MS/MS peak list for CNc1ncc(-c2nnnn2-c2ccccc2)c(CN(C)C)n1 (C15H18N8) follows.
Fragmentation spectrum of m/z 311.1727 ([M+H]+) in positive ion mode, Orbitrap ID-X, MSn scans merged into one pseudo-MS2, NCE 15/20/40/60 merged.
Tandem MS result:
Small peaks (below 5%) at m/z 65.0385; 81.0446; 92.0493; 155.0601; 169.0634.
Mid-size peaks (5-30%) at m/z 149.0821 [C7H9N4+]; 156.0679; 170.0711; 176.0931; 182.0712; 184.0869; 190.1086; 191.1165; 196.0742; 211.0979; 283.1668; 311.1729 [C15H19N8+].
Big peaks (above 30% of base peak) at m/z 223.0853; 238.1087; 240.1244.
